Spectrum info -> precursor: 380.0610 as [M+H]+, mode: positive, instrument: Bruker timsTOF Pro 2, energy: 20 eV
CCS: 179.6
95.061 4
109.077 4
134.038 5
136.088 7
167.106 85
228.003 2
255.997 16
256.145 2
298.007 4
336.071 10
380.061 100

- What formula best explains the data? C16H18BrN3O3
- Top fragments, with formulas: 336.071 C15H19BrN3O+, 255.997 C10H11BrNO2+, 136.088 C7H10N3+
- Connectivity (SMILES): Cn1cc(C2CN(C(C(=O)O)c3ccccc3Br)CCO2)cn1
- What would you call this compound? 2-(2-bromophenyl)-2-[2-(1-methyl-1H-pyrazol-4-yl)morpholin-4-yl]acetic acid
